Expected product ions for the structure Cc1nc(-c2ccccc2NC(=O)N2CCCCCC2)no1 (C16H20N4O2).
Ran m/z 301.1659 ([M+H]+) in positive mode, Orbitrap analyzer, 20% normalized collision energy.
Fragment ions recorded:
m/z 55.0540 (4) [C4H7+] | m/z 83.0852 (5) [C6H11+] | m/z 98.0961 (4) [C6H12N+] | m/z 100.1117 (6) [C6H14N+] | m/z 126.0910 (100) [C7H12NO+] | m/z 202.0609 (3) [C10H8N3O2+]
